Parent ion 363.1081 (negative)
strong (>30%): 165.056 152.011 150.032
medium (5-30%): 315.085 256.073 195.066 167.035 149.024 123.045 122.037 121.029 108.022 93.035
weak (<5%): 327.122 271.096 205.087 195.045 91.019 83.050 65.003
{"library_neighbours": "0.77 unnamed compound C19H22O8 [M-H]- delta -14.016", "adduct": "[M-H]-", "formula": "C18H20O8", "rdbe": "9", "class": "Benzene and substituted derivatives / Diphenylethers", "groups": "carboxylic acid, alcohol, methoxy, benzene ring", "smiles": "c1cc(Oc2ccc(C(=O)O)cc2OC)c(OC)cc1C(O)C(O)CO", "name": "3-methoxy-4-[2-methoxy-4-(1,2,3-trihydroxypropyl)phenoxy]benzoic acid", "instrument": "Orbitrap ID-X, MSn scans merged into one pseudo-MS2", "collision_energy": "stepped or merged NCE 20/30/40/60"}
